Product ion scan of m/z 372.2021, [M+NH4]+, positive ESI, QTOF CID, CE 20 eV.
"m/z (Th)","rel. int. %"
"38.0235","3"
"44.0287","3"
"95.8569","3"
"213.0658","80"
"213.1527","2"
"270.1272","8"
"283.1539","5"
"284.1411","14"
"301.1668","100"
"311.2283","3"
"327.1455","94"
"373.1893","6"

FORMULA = C19H22N4O3
SMILES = Cc1ccc(-n2[nH]c(C(=O)NC3CCC(=O)NC34CCC4)cc2=O)cc1
